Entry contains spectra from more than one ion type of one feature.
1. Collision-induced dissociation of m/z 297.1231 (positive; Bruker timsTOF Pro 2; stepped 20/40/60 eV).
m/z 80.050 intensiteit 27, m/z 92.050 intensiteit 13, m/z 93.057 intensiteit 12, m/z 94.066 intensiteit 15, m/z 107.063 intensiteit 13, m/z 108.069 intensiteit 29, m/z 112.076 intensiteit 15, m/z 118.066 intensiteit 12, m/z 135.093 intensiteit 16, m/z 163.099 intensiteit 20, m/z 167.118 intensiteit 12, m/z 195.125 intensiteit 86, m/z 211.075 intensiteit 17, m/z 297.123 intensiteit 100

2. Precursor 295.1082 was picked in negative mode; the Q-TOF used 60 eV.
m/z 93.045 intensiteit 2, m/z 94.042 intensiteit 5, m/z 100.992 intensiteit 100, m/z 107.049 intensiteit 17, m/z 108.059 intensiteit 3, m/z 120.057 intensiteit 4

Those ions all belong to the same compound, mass 296.1158 from 297.1231 as [M+H]+, 296.1155 from 295.1082 as [M-H]-.
What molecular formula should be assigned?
C12H17ClN6O
Label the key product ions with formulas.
from the [M-H]- precursor, 120.057 C6H6N3-; 107.049 C7H7O-; 100.992 C3H2ClN2-; 94.042 C4H4N3-
Inferred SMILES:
COC1CN(CCn2cc(Cl)cn2)CC1c1c[nH]nn1
